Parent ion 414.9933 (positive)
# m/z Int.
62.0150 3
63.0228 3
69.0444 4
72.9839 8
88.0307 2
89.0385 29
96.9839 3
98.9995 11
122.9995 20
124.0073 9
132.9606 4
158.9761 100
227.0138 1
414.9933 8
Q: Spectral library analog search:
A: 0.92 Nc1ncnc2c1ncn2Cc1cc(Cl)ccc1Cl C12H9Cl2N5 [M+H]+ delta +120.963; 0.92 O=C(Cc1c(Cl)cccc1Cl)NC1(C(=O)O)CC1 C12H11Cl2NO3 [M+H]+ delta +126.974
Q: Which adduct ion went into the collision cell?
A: [M+H]+
Q: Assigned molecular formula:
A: C18H14Cl4N2O
Q: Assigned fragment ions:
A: 158.9761 C7H5Cl2+, 124.0073 C7H5Cl+, 122.9995 C7H4Cl+, 89.0385 C7H5+, 69.0444 C3H5N2+
Q: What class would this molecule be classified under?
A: Benzene and substituted derivatives / Benzylethers
Q: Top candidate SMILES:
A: Clc1ccc(COC(Cn2ccnc2)c2ccc(Cl)cc2Cl)c(Cl)c1
Q: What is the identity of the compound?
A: Miconazole
Q: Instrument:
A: Orbitrap ID-X, MSn scans merged into one pseudo-MS2
Q: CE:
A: stepped or merged NCE 20/40/45/60
